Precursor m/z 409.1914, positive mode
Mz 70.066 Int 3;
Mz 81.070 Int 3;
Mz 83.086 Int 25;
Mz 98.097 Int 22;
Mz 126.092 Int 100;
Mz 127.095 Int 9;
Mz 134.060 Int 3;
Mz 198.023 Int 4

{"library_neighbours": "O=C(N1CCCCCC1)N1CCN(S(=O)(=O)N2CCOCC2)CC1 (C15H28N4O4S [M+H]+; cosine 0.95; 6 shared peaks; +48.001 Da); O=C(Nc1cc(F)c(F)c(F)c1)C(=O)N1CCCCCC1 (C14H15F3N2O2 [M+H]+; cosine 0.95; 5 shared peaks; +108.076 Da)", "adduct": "[M+H]+", "candidate_formulas": "C19H25F5N2O2 (+1.2 ppm), C19H28N4O4S (+2.4 ppm), C15H30FN6O2PS (-7.7 ppm), C11H27F3N8O3S (-9.2 ppm); 118 CHNOPSFCl formulas within 10 ppm", "formula": "C19H28N4O4S", "fragments": "198.023 C8H8NO3S+; 126.092 C7H12NO+; 98.097 C6H12N+; 83.086 C6H11+; 81.070 C6H9+", "rdbe": "8", "smiles": "O=S(=O)(c1ccc(NC(C)=O)cc1)N1CCN(C(=O)N2CCCCCC2)CC1", "instrument": "Bruker timsTOF Pro 2", "collision_energy": "40 eV", "ccs": "198.4"}
